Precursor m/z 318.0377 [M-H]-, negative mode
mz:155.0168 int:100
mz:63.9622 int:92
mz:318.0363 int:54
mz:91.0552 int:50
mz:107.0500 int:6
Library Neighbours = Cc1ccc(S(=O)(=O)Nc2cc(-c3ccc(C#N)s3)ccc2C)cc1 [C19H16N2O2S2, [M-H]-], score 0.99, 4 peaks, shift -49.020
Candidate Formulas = C14H13N3O2S2 (+0.2 ppm), C7H10F4N5O3P (-2.4 ppm), C8H16Cl2FN5OS (+4.1 ppm); 38 CHNOPSFCl formulas within 5 ppm
Formula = C14H13N3O2S2
Fragments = 155.0168 C7H7O2S-; 91.0552 C7H7-; 63.9622 O2S-
Smiles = Cc1ccc(S(=O)(=O)Nc2c(C)ccc3nsnc23)cc1
Instrument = Orbitrap ID-X, MSn scans merged into one pseudo-MS2
Collision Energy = stepped or merged NCE 20/30/40/60
